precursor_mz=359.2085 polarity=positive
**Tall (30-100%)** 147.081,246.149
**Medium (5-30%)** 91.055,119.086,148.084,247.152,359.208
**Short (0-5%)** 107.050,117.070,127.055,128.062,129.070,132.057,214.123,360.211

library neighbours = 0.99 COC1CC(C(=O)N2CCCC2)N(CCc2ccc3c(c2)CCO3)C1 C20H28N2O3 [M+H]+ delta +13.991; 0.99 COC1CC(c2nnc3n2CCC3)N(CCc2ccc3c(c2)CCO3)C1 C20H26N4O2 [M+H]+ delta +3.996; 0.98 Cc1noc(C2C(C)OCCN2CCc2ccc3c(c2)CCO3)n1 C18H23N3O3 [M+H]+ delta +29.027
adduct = [M+H]+
candidate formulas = C19H26N4O3 (+2.0 ppm), C18H31ClN2O3 (-3.1 ppm), C19H34O2S2 (+3.4 ppm); 44 CHNOPSFCl formulas within 10 ppm
formula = C19H26N4O3
diagnostic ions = 107.050 = hydroxybenzyl, 91.055 = benzyl/tropylium
rdbe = 9
smiles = CCn1c(C2CC(OC)CN2CCc2ccc3c(c2)CCO3)n[nH]c1=O
instrument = Bruker timsTOF Pro 2
collision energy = stepped 20/40/60 eV
ccs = 182.8
